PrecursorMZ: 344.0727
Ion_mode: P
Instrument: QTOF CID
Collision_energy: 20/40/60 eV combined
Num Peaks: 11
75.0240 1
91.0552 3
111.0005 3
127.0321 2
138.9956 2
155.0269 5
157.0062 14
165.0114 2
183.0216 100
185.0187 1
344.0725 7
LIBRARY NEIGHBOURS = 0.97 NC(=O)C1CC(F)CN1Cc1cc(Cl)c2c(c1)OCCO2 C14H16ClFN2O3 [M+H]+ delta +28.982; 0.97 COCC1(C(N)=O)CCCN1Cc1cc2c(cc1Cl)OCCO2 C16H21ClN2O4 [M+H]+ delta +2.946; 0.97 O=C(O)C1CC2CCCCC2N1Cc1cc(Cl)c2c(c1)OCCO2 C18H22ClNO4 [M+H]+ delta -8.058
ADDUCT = [M+H]+
CANDIDATE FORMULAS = C18H11F2NO4 (-0.6 ppm), C8H17F4N3O3S2 (+2.0 ppm), C15H18ClNO4S (+2.7 ppm), C8H18ClF3N3O4P (-6.2 ppm), C11H20ClFN3O2PS (-9.4 ppm); 98 CHNOPSFCl formulas within 10 ppm
FORMULA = C15H18ClNO4S
DIAGNOSTIC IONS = 91.0552 = benzyl/tropylium
SMILES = O=S1(=O)CC2CN(Cc3cc4c(cc3Cl)OCCO4)CC2C1
